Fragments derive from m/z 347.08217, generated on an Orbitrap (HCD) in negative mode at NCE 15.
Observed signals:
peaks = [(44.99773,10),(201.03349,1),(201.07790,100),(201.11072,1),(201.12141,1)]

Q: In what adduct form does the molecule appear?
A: [M+HCOO]-
Q: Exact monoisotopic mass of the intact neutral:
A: 302.0837
Q: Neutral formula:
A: C14H14N4O2S
Q: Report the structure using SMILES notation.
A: O=C(CC1CSc2nccc(=O)n21)NCc1cccnc1
